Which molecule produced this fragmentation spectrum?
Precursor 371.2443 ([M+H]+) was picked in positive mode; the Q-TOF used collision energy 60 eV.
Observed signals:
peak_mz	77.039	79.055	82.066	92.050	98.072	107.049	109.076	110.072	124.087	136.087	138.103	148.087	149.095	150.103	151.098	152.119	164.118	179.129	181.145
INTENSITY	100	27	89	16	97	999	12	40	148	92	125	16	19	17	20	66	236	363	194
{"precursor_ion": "C21H31N4O2+", "formula": "C21H30N4O2", "smiles": "CCc1nc(C2CCN(C(=O)Cc3ccc(OCC(C)C)cc3)CC2)n[nH]1"}
